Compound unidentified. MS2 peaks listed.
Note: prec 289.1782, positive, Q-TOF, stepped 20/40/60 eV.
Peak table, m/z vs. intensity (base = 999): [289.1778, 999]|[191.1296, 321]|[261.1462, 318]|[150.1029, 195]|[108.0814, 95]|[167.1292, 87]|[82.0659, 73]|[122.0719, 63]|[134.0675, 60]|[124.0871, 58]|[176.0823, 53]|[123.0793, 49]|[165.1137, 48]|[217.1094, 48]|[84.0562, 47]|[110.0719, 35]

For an [M+H]+ ion, the uncharged species has mass 289.1782 - 1.0073 = 288.1709 Da.
Candidate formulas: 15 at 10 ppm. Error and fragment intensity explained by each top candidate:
C11H21FN6O2 -0.3 ppm, 73%
C14H20N6O +3.7 ppm, 96%
C13H24N2O5 +8.3 ppm, 86%
The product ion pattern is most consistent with C14H20N6O (mass error +3.7 ppm, RDBE 8).
Peak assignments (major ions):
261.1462 C12H17N6O+, loss of ethylene (C2H4)
167.1292 C8H15N4+, loss of C6H6N2O
150.1029 C8H12N3+, loss of C6H9N3O
122.0719 C6H8N3+, loss of C8H13N3O
82.0659 C5H8N+, loss of C9H13N5O
Here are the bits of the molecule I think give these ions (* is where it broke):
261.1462 *Oc1cc(N2CCC(c3nncn3C)CC2)ncn1
167.1292 *N1CCC(c2nncn2C)CC1
150.1029 *CCC(CC*)c1nncn1C
82.0659 *C1CCN(*)CC1
Confirmed: CCOc1cc(N2CCC(c3nncn3C)CC2)ncn1 (C14H20N6O).
